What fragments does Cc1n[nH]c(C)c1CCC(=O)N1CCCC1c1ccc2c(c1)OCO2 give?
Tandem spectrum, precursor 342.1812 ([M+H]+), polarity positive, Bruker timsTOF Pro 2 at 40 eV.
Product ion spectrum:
70.066|0.04, 97.077|0.06, 109.077|1.00, 115.055|0.05, 117.071|0.48, 145.066|0.17, 151.088|0.52, 175.076|0.23, 192.103|0.04
Collision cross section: 172.7
